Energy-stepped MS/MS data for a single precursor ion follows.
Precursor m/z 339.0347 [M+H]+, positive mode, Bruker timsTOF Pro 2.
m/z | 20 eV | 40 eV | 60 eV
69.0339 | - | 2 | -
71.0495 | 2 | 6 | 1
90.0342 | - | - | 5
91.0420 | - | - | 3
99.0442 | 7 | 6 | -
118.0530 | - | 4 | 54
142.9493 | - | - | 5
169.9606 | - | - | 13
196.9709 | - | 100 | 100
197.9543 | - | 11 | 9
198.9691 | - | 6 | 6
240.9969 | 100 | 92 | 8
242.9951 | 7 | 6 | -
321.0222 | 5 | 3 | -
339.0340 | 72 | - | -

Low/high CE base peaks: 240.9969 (C9H10BrN2O+) / 196.9709 (C7H6BrN2+).
What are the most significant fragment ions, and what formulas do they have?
240.9969 C9H10BrN2O+, 197.9543 C7H5BrNO+, 196.9709 C7H6BrN2+, 169.9606 C6H5BrN+
Molecular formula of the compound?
C14H15BrN2O3
Which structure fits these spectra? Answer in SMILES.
O=C(Nc1cc(Br)ccc1C1=NCCO1)C1CCOC1
